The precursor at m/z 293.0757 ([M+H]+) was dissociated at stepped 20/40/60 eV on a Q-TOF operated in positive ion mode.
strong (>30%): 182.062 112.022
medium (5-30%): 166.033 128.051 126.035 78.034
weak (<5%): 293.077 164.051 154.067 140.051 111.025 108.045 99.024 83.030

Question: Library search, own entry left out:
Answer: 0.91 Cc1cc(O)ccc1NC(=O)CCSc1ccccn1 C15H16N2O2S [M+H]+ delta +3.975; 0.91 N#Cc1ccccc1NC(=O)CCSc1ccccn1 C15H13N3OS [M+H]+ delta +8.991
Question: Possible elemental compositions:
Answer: C14H13FN2O2S (+0.8 ppm), C9H9ClN10 (-5.5 ppm), C16H11F3O2 (-9.2 ppm), C11H17O7P (-9.5 ppm); 54 CHNOPSFCl formulas within 10 ppm
Question: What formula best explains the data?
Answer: C14H13FN2O2S
Question: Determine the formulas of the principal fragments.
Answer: 182.062 C9H9FNO2+; 126.035 C6H5FNO+; 112.022 C5H6NS+
Question: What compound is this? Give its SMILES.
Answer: O=C(CCSc1ccccn1)Nc1ccc(O)cc1F
